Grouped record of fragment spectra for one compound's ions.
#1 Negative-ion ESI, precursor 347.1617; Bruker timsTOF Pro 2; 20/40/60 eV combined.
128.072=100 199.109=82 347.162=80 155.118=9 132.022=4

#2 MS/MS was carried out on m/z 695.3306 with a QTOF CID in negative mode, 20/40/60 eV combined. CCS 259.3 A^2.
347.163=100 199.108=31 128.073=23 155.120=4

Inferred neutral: 348.1690 from 347.1617 as [M-H]-, 348.1689 from 695.3306 as [2M-H]-
formula: C18H24N2O5
fragments: from the [M-H]- precursor, 199.109 C9H15N2O3-, 155.118 C8H15N2O-, 132.022 C8H4O2-, 128.072 C6H10NO2-
smiles: COc1ccccc1CC(=O)N(C)CC(=O)N1CCC(C(=O)O)CC1
